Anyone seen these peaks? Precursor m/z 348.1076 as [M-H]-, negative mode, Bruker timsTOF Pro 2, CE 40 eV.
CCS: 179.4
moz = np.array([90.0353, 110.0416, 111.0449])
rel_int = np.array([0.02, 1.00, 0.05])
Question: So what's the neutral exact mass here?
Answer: 349.1148
Question: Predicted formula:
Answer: C18H20FNO3S
Question: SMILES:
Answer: C(=O)(CS(=O)Cc1ccccc1OC(C)C)Nc1cccc(F)c1
